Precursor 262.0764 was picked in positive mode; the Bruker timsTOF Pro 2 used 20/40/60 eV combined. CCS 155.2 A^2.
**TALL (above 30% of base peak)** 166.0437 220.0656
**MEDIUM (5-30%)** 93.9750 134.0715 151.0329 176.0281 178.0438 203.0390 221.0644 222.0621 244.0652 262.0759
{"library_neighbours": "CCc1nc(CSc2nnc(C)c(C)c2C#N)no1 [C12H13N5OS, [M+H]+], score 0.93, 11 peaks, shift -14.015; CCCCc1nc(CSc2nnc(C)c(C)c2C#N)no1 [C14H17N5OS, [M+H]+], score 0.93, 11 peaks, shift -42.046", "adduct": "[M+H]+", "formula": "C11H11N5OS", "fragments": "220.0656 C9H10N5S+; 166.0437 C7H8N3S+; 134.0715 C7H8N3+", "groups": "nitrile; thioether", "smiles": "Cc1nc(CSc2nnc(C)c(C)c2C#N)no1", "name": "5,6-dimethyl-3-{[(5-methyl-1,2,4-oxadiazol-3-yl)methyl]sulfanyl}pyridazine-4-carbonitrile"}
